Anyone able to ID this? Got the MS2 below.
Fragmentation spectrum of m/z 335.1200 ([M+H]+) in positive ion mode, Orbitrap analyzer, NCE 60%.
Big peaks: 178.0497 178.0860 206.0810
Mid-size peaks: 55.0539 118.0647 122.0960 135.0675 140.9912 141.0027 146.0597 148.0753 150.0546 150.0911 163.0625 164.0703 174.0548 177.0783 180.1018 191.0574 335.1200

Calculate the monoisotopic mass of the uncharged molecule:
334.1129
Product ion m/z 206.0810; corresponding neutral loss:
C6H5F2N
Q: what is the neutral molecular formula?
C17H16F2N2O3
RDBE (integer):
10
Top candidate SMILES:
COc1cc(=O)n2c(c1C(=O)Nc1cc(F)cc(F)c1)CCCC2
